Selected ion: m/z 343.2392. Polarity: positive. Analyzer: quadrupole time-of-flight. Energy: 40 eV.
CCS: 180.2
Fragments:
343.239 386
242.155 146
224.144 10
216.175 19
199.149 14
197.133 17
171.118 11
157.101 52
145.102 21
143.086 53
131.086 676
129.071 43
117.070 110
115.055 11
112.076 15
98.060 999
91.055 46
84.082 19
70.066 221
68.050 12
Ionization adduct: [M+H]+. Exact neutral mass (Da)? 342.2307. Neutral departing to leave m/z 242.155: C5H11NO. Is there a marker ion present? 91.055 = benzyl/tropylium; 70.066 = pyrrolinium (proline/pyrrolidine immonium). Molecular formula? C21H30N2O2. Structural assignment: CC1(CNC(=O)N2CCCC2CC2CCCc3ccccc32)COC1.
